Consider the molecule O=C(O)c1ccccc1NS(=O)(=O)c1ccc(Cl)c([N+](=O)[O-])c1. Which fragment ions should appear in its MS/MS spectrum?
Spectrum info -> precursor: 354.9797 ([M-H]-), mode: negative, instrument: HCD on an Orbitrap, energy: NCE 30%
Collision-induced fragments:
big peaks (> 30 %) | 310.9889 [C12H8ClN2O4S-],354.9781 [C13H8ClN2O6S-],247.0272
mid-size peaks (5–30 %) | 45.9932 [NO2-],262.9803,217.0205,216.0217,264.9962 [C12H8ClNO2S-],181.0531,308.9735 [C12H6ClN2O4S-],228.0119 [C12H6NO2S-],263.9883 [C12H7ClNO2S-]
